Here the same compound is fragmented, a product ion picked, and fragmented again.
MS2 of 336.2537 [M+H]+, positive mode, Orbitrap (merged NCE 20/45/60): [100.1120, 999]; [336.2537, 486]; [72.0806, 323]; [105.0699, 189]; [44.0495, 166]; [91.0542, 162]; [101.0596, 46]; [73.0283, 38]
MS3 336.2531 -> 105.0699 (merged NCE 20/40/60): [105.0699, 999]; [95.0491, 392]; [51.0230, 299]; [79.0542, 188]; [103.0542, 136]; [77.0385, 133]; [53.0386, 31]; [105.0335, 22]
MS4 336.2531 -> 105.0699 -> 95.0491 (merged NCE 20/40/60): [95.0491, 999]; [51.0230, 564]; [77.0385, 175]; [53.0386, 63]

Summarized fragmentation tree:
C20H34NO3+ -(C12H25NO3)-> C8H9+
Predicted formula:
C20H33NO3
What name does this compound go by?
Oxeladin
Deduced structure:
c1ccccc1C(CC)(CC)C(=O)OCCOCCN(CC)CC
